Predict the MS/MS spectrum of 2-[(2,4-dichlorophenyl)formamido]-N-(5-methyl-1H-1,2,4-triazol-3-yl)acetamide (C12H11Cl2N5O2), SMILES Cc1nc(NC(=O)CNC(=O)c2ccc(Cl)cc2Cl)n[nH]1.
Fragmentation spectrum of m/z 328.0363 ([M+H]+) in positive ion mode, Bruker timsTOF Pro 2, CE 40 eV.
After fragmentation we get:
strong (>30%): 99.0667 [C3H7N4+] 172.9562 [C7H3Cl2O+]
medium (5-30%): 111.0667 [C4H7N4+] 144.9609 [C6H3Cl2+]
weak (<5%): 82.0392 [C3H4N3+]
Collision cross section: 175.4
